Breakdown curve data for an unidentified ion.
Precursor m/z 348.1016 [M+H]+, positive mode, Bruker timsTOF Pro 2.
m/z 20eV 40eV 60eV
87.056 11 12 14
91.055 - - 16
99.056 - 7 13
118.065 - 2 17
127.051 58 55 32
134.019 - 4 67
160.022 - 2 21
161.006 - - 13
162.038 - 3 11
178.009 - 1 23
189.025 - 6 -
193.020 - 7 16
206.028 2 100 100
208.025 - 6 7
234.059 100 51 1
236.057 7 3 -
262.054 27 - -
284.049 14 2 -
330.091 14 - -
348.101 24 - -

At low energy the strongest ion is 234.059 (C12H12NO2S+), but at high energy 206.028 (C10H8NO2S+) outgrows it.
{"fragments": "330.091 C16H16N3O3S+, 284.049 C14H10N3O2S+, 262.054 C13H12NO3S+, 234.059 C12H12NO2S+, 206.028 C10H8NO2S+, 193.020 C9H7NO2S+, 162.038 C9H8NS+, 161.006 C9H5OS+", "formula": "C16H17N3O4S", "smiles": "CCOC(=O)c1cc2cc(NCC(=O)N3CCNC3=O)ccc2s1", "name": "ethyl 5-{[2-oxo-2-(2-oxoimidazolidin-1-yl)ethyl]amino}-1-benzothiophene-2-carboxylate"}
